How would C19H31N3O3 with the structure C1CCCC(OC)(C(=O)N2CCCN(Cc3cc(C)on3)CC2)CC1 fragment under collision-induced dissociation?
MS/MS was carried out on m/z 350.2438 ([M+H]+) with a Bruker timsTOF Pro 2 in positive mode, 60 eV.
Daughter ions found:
strong (>30%): 127.113 [C8H15O+] 95.087 [C7H11+]
medium (5-30%): 113.108 [C6H13N2+] 93.071 [C7H9+]
weak (<5%): 123.081 [C8H11O+] 77.039 [C6H5+] 67.055 [C5H7+]
CCS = 185.2
